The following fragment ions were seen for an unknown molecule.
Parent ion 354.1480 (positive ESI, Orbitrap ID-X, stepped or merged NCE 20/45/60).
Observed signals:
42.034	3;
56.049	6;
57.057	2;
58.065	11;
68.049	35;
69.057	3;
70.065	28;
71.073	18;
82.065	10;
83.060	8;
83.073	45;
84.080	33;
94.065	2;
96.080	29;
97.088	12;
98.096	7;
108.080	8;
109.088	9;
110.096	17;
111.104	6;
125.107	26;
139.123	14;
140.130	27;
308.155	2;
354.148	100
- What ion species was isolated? [M+H]+
- Proposed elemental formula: C16H23N3O4S
- Translate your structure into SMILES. Cc1cc([N+](=O)[O-])c(C)c(S(=O)(=O)N(C)C2CN3CCC2CC3)c1
